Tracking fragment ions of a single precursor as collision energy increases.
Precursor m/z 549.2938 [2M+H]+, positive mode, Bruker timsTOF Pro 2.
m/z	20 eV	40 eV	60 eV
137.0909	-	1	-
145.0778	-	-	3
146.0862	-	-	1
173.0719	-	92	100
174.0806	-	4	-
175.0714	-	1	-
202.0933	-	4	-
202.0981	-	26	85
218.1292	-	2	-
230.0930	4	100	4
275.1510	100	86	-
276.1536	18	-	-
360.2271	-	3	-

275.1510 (C14H19N4O2+) dominates at low energy and 173.0719 (C10H9N2O+) at high energy.
1. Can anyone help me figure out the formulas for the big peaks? 275.1510 C14H19N4O2+, 230.0930 C12H12N3O2+, 202.0981 C11H12N3O+, 173.0719 C10H9N2O+
2. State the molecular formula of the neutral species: C14H18N4O2
3. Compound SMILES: Cc1nc2cc(C(=O)NCC(=O)N(C)C)ccc2n1C
